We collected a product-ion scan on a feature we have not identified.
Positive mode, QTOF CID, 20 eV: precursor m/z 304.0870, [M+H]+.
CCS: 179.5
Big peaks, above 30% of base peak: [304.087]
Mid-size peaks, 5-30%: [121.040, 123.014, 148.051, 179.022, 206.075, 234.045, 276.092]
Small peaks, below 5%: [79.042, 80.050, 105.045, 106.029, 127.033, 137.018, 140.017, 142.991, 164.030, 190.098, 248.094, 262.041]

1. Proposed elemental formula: C13H13N5O2S
2. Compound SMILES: CCCc1noc(CSc2nnc(-c3ccncc3)o2)n1
3. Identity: 4-(5-{[(3-propyl-1,2,4-oxadiazol-5-yl)methyl]sulfanyl}-1,3,4-oxadiazol-2-yl)pyridine
